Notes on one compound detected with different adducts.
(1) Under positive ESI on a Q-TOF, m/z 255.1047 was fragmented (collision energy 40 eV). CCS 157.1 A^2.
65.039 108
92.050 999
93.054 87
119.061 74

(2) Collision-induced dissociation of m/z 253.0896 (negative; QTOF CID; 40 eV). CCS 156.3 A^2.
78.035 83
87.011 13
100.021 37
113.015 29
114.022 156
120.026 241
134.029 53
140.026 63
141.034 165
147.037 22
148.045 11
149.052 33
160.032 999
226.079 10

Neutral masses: 254.0974 from 255.1047 as [M+H]+; 254.0969 from 253.0896 as [M-H]-.
1. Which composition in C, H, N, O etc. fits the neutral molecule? C14H11FN4
2. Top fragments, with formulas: from the [M-H]- precursor, 160.032 C8H3FN3-, 149.052 C8H6FN2-, 141.034 C8H3N3-, 140.026 C8H2N3-, 78.035 C5H4N-
3. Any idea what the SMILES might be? C(Nc1ncnc2c(F)cccc12)c1cccnc1
